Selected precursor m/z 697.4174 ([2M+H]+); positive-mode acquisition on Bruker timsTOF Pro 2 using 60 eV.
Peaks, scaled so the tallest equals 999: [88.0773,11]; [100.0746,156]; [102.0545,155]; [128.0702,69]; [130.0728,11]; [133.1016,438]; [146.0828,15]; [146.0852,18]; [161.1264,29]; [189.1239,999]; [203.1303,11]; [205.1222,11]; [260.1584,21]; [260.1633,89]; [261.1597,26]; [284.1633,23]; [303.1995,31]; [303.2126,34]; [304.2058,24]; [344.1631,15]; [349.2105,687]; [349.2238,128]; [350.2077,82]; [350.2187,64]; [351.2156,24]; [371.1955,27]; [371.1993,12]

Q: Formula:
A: C19H28N2O4
Q: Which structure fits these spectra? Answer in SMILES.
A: Cc1cc(C)c(CC(=O)N2CCOC(CN(C)CC(=O)O)C2)c(C)c1
Q: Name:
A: 2-[methyl({4-[2-(2,4,6-trimethylphenyl)acetyl]morpholin-2-yl}methyl)amino]acetic acid
